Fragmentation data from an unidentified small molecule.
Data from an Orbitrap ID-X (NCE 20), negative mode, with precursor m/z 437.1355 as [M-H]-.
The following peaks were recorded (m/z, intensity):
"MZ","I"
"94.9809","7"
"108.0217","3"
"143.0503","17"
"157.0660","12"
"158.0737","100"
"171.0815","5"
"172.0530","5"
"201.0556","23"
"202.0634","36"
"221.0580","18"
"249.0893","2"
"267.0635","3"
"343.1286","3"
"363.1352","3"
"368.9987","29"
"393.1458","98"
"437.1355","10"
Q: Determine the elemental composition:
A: C26H21F3O3
Q: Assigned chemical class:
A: Benzenoids > Benzene and substituted derivatives > Biphenyls and derivatives
Q: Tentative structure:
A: CC#CC(CC(=O)O)c1ccc(OCc2cccc(-c3ccc(C(F)(F)F)cc3)c2)cc1
